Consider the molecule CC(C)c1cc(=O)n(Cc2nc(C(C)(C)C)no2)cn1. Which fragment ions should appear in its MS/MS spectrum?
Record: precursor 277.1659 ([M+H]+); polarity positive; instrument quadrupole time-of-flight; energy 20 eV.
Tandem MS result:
mass/charge,Int.
221.104,1000
277.167,256
179.082,99
151.087,76
CCS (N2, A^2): 172.7
